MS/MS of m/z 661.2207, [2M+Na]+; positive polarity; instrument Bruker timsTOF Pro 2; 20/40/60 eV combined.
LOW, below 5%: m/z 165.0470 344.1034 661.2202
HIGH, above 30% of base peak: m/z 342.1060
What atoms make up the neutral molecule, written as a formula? C16H18FN3OS.
